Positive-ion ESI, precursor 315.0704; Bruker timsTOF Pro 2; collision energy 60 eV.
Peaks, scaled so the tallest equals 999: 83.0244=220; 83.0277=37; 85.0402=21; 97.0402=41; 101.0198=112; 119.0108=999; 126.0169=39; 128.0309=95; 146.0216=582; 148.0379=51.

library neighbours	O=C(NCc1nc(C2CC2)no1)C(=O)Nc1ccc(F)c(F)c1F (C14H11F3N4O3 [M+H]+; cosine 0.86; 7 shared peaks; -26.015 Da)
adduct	[M+H]+
candidate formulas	C12H9F3N4O3 (+1.4 ppm), C9H14Cl2F2N6 (+2.0 ppm), C8H14F4O8 (+2.0 ppm), C14H10N4O5 (-6.4 ppm), C9H18N2O6S2 (+7.9 ppm); 72 CHNOPSFCl formulas within 10 ppm
formula	C12H9F3N4O3
precursor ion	C12H10F3N4O3+
fragments	148.0379 C6H5F3N+, 146.0216 C6H3F3N+, 128.0309 C6H4F2N+, 97.0402 C4H5N2O+, 83.0244 C3H3N2O+
smiles	C(NC(=O)C(=O)Nc1cc(F)c(F)cc1F)c1nc(C)no1
